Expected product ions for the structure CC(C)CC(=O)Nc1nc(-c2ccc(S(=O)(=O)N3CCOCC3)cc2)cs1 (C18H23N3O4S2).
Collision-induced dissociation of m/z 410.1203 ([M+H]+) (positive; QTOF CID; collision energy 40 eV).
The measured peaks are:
86.0600 8 C4H8NO+
175.0329 88 C9H7N2S+
177.0360 8
191.0280 9
238.9946 14 C9H7N2O2S2+
326.0635 100 C13H16N3O3S2+
328.0605 12
